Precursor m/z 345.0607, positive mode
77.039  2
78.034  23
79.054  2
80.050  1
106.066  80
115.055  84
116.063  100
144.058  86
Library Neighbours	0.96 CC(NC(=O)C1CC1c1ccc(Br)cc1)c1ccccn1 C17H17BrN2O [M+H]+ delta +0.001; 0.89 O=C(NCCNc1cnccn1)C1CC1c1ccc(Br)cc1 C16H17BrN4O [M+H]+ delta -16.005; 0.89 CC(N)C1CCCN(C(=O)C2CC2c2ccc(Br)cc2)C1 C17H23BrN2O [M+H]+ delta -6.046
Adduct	[M+H]+
Formula	C17H17BrN2O
Fragments	144.058 C10H8O+, 116.063 C9H8+, 115.055 C9H7+
Diagnostic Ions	77.039 = phenyl
Rdbe	10
Groups	amide; benzene ring; pyridine; aryl bromide
Smiles	N(C(=O)C1CC1c1cccc(Br)c1)C(C)c1ccccn1
Instrument	Bruker timsTOF Pro 2
Collision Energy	60 eV
Ccs	180.8
